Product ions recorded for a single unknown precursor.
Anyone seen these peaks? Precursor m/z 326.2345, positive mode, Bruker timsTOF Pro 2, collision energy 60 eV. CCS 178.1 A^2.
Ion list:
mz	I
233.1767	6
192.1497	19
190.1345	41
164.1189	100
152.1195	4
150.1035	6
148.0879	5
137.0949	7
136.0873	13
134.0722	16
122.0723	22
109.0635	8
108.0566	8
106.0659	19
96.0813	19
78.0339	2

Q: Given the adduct [M+H]+, what is the neutral mass? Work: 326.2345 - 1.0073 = 325.2272 Da.
10 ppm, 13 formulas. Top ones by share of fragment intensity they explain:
C16H28FN5O -1.7 ppm, 100%
C19H27N5 +1.8 ppm, 100%
C18H31NO4 +5.9 ppm, 95%
C16H31N5S -8.6 ppm, 100%
Coverage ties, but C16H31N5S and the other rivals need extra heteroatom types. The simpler C19H27N5 is right (+1.8 ppm; RDBE 9).
Main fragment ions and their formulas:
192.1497 C11H18N3+, loss of C8H10N2
190.1345 C11H16N3+, loss of C8H12N2
164.1189 C9H14N3+, loss of C10H14N2
122.0723 C6H8N3+, loss of C13H20N2
106.0659 C7H8N+, loss of C12H20N4
Bond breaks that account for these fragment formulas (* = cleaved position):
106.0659 *CCc1ccncc1
Result: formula C19H27N5, SMILES c1cc(CCN2CCCC(c3nnc4n3CCCCC4)C2)ccn1
